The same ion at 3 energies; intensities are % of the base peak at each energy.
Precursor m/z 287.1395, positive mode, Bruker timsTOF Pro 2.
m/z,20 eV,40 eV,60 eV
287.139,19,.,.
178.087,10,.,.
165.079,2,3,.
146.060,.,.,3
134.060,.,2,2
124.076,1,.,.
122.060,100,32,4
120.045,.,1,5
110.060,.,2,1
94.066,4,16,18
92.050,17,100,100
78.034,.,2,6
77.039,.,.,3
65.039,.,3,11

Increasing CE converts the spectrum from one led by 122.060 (C7H8NO+) to one led by 92.050 (C6H6N+).
1. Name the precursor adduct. [M+H]+
2. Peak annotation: 122.060 C7H8NO+, 94.066 C6H8N+, 92.050 C6H6N+, 65.039 C5H5+
3. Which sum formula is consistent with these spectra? C16H18N2O3
4. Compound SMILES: COc1ncccc1CN1CC(CO)Oc2ccccc21
